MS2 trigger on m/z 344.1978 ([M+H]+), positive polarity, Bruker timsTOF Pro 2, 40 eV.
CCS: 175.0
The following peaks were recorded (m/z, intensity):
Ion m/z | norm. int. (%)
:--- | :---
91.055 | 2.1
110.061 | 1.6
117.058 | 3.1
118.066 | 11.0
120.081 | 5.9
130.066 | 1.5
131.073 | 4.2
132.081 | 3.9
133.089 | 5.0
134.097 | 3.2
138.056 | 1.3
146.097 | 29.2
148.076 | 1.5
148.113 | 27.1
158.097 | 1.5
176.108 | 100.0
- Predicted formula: C19H25N3O3
- Telltale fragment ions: 91.055 = benzyl/tropylium
- Structure, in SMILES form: Cc1noc(C)c1CC(=O)N(C)Cc1ccccc1N1CCOCC1
- What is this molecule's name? 2-(3,5-dimethyl-1,2-oxazol-4-yl)-N-methyl-N-{[2-(morpholin-4-yl)phenyl]methyl}acetamide
